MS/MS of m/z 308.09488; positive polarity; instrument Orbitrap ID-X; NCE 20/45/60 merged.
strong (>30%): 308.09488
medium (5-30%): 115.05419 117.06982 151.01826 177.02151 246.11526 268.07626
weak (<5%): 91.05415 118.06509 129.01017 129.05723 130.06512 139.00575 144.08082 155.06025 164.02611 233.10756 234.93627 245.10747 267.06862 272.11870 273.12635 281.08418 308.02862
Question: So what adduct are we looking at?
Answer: [M+H]+
Question: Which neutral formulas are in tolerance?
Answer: C18H14ClN3 (-0.1 ppm), C10H15ClF5N3 (+0.4 ppm), C7H19ClFN5O3S (-1.7 ppm), C7H17Cl2F2N7 (-4.7 ppm); 25 CHNOPSFCl formulas within 5 ppm
Question: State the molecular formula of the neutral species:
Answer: C18H14ClN3
Question: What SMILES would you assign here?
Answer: Cc1ccc(-c2cc(CC#N)n(-c3ccc(Cl)cc3)n2)cc1
Question: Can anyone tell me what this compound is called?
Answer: [1-(4-chlorophenyl)-3-(4-methylphenyl)-1H-pyrazol-5-yl]acetonitrile
